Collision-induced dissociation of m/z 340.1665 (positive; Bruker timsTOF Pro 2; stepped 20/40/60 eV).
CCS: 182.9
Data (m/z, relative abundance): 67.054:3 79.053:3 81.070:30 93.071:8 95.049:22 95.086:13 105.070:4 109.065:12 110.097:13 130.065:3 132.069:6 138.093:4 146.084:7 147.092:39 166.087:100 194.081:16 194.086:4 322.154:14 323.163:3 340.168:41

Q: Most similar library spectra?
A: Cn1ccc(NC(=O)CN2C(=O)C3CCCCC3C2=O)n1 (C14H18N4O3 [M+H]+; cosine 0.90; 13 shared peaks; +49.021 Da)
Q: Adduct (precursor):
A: [M+H]+
Q: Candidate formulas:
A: C10H23FN7O3P (+2.4 ppm), C19H21N3O3 (+2.7 ppm), C14H27FNO5P (-5.5 ppm), C12H26FN5OS2 (+8.7 ppm); 45 CHNOPSFCl formulas within 10 ppm
Q: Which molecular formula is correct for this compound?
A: C19H21N3O3
Q: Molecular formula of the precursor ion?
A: C19H22N3O3+
Q: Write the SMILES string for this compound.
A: Cc1cc2cc(NC(=O)CN3C(=O)C4CCCCC4C3=O)ccc2[nH]1
